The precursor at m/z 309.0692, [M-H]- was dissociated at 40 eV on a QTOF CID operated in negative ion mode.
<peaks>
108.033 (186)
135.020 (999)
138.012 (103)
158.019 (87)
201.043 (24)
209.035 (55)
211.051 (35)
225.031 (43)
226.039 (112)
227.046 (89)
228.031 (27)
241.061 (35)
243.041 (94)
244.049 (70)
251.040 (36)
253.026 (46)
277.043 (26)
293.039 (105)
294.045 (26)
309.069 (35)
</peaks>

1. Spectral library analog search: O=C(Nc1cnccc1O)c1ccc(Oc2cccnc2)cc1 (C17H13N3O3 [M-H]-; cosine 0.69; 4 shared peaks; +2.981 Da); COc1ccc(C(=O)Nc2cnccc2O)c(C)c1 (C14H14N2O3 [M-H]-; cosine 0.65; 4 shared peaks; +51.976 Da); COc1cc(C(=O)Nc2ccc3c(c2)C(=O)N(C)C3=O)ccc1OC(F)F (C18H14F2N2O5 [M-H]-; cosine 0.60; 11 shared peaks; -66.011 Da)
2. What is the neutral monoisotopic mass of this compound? 310.0765
3. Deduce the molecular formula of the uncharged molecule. C14H12F2N2O4
4. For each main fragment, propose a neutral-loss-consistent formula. 293.039 C13H7F2N2O4-; 226.039 C12H6N2O3-; 138.012 C7H3FO2-; 135.020 C6H3N2O2-; 108.033 C5H4N2O-
5. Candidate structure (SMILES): COc1cc(C(=O)Nc2cnccc2O)ccc1OC(F)F
6. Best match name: 4-(difluoromethoxy)-N-(4-hydroxypyridin-3-yl)-3-methoxybenzamide
